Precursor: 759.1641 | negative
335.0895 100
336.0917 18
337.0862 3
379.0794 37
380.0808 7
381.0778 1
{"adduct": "[2M-H]-", "neutral_mass": "380.0864", "formula": "C17H20N2O4S2", "fragments": "379.0794 C17H19N2O4S2-, 335.0895 C16H19N2O2S2-", "smiles": "S(=O)(=O)(NC1CCN(C(C(=O)O)c2ccccc2)CC1)c1cccs1", "instrument": "Bruker timsTOF Pro 2", "collision_energy": "stepped 20/40/60 eV", "ccs": "267.9"}
